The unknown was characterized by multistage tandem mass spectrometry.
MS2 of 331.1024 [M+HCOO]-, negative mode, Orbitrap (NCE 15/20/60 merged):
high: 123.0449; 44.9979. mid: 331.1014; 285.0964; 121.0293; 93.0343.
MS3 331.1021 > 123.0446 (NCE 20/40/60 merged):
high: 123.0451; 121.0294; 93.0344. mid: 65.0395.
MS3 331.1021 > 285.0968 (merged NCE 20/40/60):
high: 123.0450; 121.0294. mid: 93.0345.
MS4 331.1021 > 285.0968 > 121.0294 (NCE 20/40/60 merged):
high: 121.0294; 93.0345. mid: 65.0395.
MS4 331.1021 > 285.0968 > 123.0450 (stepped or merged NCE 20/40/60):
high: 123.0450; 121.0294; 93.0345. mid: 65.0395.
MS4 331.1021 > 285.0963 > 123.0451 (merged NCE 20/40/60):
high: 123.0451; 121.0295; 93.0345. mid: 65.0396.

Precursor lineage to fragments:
C14H19O9- -(C7H12O7)-> C7H7O2-
C14H19O9- -(CH2O2)-> C13H17O7- -(C6H12O5)-> C7H5O2-
C14H19O9- -(CH2O2)-> C13H17O7- -(C6H10O5)-> C7H7O2-
C14H19O9- -(CH2O2)-> C13H17O7- -(C6H10O5)-> C7H7O2-
1. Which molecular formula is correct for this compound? C13H18O7
2. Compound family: Organooxygen compounds / Carbohydrates and carbohydrate conjugates
3. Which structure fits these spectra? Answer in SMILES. OCc1ccccc1OC1OC(CO)C(O)C(O)C1O
4. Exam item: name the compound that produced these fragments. salicin
